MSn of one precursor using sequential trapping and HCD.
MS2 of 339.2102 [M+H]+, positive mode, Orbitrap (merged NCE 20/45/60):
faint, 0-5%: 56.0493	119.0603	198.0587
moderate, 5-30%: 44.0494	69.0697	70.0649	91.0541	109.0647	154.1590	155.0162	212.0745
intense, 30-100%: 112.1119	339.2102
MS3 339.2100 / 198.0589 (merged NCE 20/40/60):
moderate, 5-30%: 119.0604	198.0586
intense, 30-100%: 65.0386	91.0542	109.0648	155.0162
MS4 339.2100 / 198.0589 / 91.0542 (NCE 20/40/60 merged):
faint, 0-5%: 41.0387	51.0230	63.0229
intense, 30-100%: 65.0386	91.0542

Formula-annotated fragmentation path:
C18H31N2O2S+, minus C9H19N gives C9H12NO2S+, minus C2H5NO2S gives C7H7+
Molecular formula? C18H30N2O2S. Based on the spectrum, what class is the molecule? Benzene and substituted derivatives / Benzenesulfonamides. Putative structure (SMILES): Cc1cccc(S(=O)(=O)N(C)C(C)CCN2CCC(C)CC2)c1.
